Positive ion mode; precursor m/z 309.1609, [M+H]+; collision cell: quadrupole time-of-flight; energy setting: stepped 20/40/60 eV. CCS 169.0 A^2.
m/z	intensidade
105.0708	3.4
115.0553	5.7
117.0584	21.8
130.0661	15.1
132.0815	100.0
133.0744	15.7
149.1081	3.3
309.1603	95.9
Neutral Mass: 308.1525
Precursor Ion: C19H21N2O2+
Fragments: 132.0815 C9H10N+, 130.0661 C9H8N+, 117.0584 C8H7N+, 115.0553 C9H7+, 105.0708 C8H9+
Formula: C19H20N2O2
Rdbe: 11
Groups: amide, phenol, benzene ring, pyridine
Smiles: O=C(NC1CCc2ncccc2C1)C1CCc2cccc(O)c21
Name: 7-hydroxy-N-(5,6,7,8-tetrahydroquinolin-6-yl)-2,3-dihydro-1H-indene-1-carboxamide
